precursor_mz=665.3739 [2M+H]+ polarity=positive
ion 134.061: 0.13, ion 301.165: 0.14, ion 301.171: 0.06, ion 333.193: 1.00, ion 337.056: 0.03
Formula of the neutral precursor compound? C17H24N4O3
Which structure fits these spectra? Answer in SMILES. CCc1cnccc1C(=O)N1CCC2C(C1)NC(=O)N2CCOC
Instrument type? Bruker timsTOF Pro 2
CE: 20/40/60 eV combined
Collision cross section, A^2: 251.5
